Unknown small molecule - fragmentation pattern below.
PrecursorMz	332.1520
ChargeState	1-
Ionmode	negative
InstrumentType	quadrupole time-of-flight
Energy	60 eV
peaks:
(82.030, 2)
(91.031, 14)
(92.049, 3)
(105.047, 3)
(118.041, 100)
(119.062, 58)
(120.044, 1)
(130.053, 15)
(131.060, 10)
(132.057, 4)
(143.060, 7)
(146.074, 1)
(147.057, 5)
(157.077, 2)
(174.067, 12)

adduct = [M-H]-
formula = C19H19N5O
smiles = C#CCNC(=O)c1ccc(NCCCc2nc3ccccc3[nH]2)nc1
